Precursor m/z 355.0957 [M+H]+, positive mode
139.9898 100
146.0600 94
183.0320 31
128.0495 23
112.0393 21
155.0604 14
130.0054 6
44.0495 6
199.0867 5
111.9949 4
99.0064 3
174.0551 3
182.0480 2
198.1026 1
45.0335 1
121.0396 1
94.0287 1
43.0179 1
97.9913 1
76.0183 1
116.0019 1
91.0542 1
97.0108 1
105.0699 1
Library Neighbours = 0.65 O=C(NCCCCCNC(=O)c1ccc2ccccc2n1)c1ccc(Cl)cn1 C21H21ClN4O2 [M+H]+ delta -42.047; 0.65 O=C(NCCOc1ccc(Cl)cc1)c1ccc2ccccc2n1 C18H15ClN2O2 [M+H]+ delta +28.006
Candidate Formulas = C18H15ClN4O2 (+0.2 ppm), C12H22ClF3O4S (+1.4 ppm), C10H13F3N6O5 (-4.3 ppm); 62 CHNOPSFCl formulas within 5 ppm
Formula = C18H15ClN4O2
Smiles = O=C(NCCNC(=O)c1cccnc1Cl)c1ccc2ccccc2n1
Instrument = Orbitrap ID-X
Collision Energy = 60% (normalized)
